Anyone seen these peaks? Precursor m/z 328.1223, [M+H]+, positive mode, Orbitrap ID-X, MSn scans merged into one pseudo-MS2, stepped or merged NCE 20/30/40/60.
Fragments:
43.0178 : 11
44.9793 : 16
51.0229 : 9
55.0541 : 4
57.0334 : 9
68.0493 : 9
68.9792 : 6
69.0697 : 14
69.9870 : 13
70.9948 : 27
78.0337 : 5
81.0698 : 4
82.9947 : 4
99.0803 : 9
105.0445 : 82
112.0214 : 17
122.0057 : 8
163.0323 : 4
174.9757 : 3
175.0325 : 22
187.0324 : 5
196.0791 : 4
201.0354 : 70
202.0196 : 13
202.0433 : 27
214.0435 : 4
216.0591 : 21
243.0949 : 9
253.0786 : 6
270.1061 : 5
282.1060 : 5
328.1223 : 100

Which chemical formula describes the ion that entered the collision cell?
C16H18N5OS+
Give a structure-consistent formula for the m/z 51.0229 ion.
C4H3+
Composition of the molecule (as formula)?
C16H17N5OS
Which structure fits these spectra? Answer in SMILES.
CCC1(Cn2cc(-c3csc(-c4ccccn4)n3)nn2)COC1
